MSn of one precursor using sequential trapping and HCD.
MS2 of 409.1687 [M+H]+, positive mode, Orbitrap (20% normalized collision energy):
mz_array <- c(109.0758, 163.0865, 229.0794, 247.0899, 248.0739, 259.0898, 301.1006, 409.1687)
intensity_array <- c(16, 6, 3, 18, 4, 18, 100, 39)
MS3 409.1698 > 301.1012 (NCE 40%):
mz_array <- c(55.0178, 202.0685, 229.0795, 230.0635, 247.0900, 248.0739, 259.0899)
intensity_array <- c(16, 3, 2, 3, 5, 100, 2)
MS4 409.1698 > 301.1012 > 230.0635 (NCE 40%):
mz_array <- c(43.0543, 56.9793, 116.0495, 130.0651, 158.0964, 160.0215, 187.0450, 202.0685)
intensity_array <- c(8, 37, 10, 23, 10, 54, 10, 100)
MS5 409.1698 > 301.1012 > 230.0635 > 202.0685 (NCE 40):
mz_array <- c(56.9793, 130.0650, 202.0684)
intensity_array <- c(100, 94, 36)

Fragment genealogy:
C22H25N4O2S+ -(C6H8N2)-> C16H17N2O2S+ -(C3H5NO)-> C13H12NOS+ -(CO)-> C12H12NS+
Elemental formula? C22H24N4O2S. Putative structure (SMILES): c1(C(C)C)ccc(-c2nc(C(=O)NCCC(=O)NCc3cccnc3)cs2)cc1.
